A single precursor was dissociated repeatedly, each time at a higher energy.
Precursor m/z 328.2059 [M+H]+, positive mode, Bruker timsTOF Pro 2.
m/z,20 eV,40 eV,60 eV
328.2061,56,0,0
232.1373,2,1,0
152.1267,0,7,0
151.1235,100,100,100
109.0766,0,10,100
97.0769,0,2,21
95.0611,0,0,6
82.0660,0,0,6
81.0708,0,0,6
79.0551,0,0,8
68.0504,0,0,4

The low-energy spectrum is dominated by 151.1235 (C9H15N2+), the high-energy spectrum by 109.0766 (C6H9N2+).
1. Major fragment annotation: 151.1235 C9H15N2+, 109.0766 C6H9N2+, 97.0769 C5H9N2+
2. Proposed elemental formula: C16H29N3O2S
3. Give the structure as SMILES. Cc1cc(C)n(CC(C)CNC2CCCCC2S(C)(=O)=O)n1
